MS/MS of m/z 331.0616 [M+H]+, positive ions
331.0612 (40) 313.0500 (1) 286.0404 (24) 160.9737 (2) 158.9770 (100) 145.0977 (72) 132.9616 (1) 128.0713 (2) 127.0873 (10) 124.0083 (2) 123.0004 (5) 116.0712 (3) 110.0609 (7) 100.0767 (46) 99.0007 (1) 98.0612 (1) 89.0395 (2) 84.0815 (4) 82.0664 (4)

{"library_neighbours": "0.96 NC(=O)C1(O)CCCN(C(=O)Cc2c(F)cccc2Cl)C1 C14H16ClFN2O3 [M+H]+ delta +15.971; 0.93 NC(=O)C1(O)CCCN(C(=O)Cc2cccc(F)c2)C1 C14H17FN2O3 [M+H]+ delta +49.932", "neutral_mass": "330.0538", "candidate_formulas": "C7H15ClF4N4O2S (+0.9 ppm), C17H11FO6 (+1.1 ppm), C14H16Cl2N2O3 (+1.6 ppm), C10H16F2N2O4S2 (+7.2 ppm); 104 CHNOPSFCl formulas within 10 ppm", "formula": "C14H16Cl2N2O3", "smiles": "C(=O)(Cc1ccc(Cl)cc1Cl)N1CCCC(O)(C(N)=O)C1", "instrument": "Bruker timsTOF Pro 2", "collision_energy": "stepped 20/40/60 eV", "ccs": "171.3"}
